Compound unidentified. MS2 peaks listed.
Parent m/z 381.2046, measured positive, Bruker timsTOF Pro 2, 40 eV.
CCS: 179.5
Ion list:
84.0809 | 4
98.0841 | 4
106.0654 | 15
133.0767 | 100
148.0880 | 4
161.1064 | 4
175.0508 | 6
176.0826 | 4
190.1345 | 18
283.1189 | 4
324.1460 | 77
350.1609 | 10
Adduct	[M+H]+
Formula	C20H24N6O2
Smiles	Cc1cc(C(=O)NCc2ccc(N3CCN(C)CC3)nc2)c2c(C)noc2n1
